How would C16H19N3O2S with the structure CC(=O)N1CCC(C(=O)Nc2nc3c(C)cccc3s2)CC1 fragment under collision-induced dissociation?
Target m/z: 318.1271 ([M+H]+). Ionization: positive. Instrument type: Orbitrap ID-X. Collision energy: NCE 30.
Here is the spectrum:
+++ [30-100%]	165.048 [C8H9N2S+]	112.075 [C6H10NO+]	318.128 [C16H20N3O2S+]
++ [5-30%]	154.086 [C8H12NO2+]	126.091 [C7H12NO+]	168.048	84.080 [C5H10N+]	125.005
